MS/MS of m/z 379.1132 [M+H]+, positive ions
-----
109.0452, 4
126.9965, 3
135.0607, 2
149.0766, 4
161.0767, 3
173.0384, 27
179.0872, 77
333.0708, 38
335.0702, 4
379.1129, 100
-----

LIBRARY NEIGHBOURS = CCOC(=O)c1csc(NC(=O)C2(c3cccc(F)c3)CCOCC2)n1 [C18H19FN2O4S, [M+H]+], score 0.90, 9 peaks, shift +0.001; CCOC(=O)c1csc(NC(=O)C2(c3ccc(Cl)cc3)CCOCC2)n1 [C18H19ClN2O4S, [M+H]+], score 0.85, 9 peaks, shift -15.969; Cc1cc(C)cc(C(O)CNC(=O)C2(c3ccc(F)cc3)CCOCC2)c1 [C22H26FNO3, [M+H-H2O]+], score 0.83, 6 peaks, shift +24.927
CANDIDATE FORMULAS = C18H19FN2O4S (+2.6 ppm), C15H24Cl2N4OS (+3.0 ppm), C14H23F4O3PS (+4.7 ppm); 149 CHNOPSFCl formulas within 10 ppm
FORMULA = C18H19FN2O4S
DIAGNOSTIC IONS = 109.0452 = fluorobenzyl
SMILES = O(CC)C(=O)c1csc(NC(=O)C2(c3ccc(F)cc3)CCOCC2)n1
NAME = ethyl 2-[4-(4-fluorophenyl)oxane-4-amido]-1,3-thiazole-4-carboxylate
INSTRUMENT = Bruker timsTOF Pro 2
COLLISION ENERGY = 20 eV
CCS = 190.8
